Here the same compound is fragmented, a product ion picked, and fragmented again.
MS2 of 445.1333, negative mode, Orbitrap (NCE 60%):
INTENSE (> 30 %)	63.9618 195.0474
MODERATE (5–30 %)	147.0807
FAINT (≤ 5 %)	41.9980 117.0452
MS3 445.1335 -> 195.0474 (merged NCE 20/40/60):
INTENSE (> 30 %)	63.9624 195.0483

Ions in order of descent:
C24H21N4O3S- -(C16H12NO2)-> C8H9N3OS-
ADDUCT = [M-H]-
FORMULA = C24H22N4O3S
SMILES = O=S(=O)(Nc1ccccc1Cc1nc(-c2cccnc2)no1)c1ccc2c(c1)CCCC2
